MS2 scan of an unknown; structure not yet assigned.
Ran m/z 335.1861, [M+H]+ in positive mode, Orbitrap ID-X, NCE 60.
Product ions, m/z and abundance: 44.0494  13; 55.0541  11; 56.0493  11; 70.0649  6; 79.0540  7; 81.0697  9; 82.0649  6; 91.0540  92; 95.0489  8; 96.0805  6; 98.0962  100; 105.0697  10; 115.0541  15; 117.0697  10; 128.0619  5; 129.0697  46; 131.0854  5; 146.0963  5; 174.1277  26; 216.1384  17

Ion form [M+H]+; neutral M computed as 335.1861 - 1.0073 = 334.1788.
15 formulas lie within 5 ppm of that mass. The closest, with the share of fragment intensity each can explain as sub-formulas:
C10H20F2N10O -0.4 ppm, 81%
C20H22N4O -1.6 ppm, 100%
C15H22F4N4 +2.3 ppm, 79%
C13H19FN10 +3.0 ppm, 94%
Note: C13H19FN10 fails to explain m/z 216.1384, but C20H22N4O accounts for it as C14H18NO+.
Selected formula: C20H22N4O (error -1.6 ppm, RDBE 12).
Fragment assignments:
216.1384 C14H18NO+, loss of C6H5N3
174.1277 C12H16N+, loss of C8H7N3O
129.0697 C10H9+, loss of C10H14N4O
98.0962 C6H12N+, loss of C14H11N3O
91.0540 C7H7+, loss of C13H16N4O; benzyl/tropylium
Matched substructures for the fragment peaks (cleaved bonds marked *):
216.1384 *CC(=O)N1CCCCCC1c1ccccc1
174.1277 *N1CCCCCC1c1ccccc1
129.0697 *CCCC(*)c1ccccc1
98.0962 *C1CCCCCN1*
Spectrum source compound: c1ccc(C2CCCCCN2C(=O)Cn2nnc3ccccc32)cc1, C20H22N4O.
